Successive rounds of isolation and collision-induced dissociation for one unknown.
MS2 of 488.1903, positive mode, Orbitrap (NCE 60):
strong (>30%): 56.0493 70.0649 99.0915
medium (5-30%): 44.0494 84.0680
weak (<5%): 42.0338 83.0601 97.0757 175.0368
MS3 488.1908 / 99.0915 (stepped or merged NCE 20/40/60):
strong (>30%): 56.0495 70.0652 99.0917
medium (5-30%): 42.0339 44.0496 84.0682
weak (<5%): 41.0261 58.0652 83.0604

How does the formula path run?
C24H25F3N5O3+, minus C19H14F3N3O3 gives C5H11N2+
ADDUCT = [M+H]+
FORMULA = C24H24F3N5O3
SMILES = Cc1cc(-c2nc(CN3CCNCC3)no2)cc2c1C(=O)N(Cc1ccc(OC(F)(F)F)cc1)C2
